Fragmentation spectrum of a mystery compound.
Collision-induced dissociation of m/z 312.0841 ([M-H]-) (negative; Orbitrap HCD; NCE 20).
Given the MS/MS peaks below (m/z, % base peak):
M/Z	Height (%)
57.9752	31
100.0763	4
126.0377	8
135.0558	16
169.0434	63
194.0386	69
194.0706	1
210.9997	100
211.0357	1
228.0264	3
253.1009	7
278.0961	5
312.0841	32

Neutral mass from [M-H]-: 312.0841 + 1.0073 = 313.0914 Da.
5 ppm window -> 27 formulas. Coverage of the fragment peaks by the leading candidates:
C11H21FNO4PS +0.3 ppm, 95%
C12H21ClFNO3S -0.3 ppm, 95%
C8H20ClN7S2 +1.2 ppm, 98%
C13H19N3O2S2 -1.6 ppm, 100%
C15H14F3NO3 -3.8 ppm, 57%
Coverage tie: C13H19N3O2S2 and C8H20ClN7S2. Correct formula C13H19N3O2S2, mass error -1.6 ppm, RDBE 6.
Peak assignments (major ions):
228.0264 C8H10N3OS2-, loss of C5H8O
210.9997 C8H7N2OS2-, loss of C5H11NO
169.0434 C7H9N2OS-, loss of C6H9NOS
126.0377 C6H8NS-, loss of C7H10N2O2S
100.0763 C5H10NO-, loss of C8H8N2OS2
57.9752 CNS-, loss of C12H18N2O2S
Fragments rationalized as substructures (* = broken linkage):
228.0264 *NC(=S)Nc1sc(C)c(C)c1C(N)=O
210.9997 *C(=S)Nc1sc(C)c(C)c1C(N)=O
169.0434 *Nc1sc(C)c(C)c1C(N)=O
126.0377 *Nc1sc(C)c(C)c1*
Answer: C13H19N3O2S2, Cc1sc(NC(=S)NC(=O)CC(C)C)c(C(N)=O)c1C
